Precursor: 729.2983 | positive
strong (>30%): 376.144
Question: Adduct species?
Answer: [2M+Na]+
Question: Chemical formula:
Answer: C20H20FN3O2
Question: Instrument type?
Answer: Bruker timsTOF Pro 2
Question: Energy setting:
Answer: 60 eV
Question: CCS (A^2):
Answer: 259.1
